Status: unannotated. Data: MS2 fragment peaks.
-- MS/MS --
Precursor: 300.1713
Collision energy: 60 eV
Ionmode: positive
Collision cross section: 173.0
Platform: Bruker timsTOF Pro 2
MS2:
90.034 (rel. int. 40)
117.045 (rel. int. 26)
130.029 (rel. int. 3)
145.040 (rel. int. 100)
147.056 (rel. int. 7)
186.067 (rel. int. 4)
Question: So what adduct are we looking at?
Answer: [M+H]+
Question: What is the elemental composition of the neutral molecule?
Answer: C17H21N3O2
Question: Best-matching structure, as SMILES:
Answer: CN(CC1CCCCC1)C(=O)c1nc2ccccc2c(=O)[nH]1
